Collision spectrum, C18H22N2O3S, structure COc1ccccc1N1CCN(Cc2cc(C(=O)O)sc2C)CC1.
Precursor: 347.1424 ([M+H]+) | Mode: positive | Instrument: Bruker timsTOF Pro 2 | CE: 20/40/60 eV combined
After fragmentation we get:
77.0393 45
109.0112 51
111.0268 48
127.0216 95
134.0604 123
135.0684 147
137.0061 51
150.0917 499
155.0163 999
191.1183 180
192.1258 203
347.1432 497
Collision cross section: 188.3
